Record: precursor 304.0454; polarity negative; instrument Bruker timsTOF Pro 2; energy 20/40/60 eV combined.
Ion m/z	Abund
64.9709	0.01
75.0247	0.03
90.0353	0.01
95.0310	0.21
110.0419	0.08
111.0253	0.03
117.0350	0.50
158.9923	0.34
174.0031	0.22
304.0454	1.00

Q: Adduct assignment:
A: [M-H]-
Q: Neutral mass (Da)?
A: 305.0522
Q: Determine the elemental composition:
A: C15H12FNO3S
Q: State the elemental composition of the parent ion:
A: C15H11FNO3S-
Q: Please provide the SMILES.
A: c1c(F)cccc1S(=O)(=O)NCc1cc2ccccc2o1
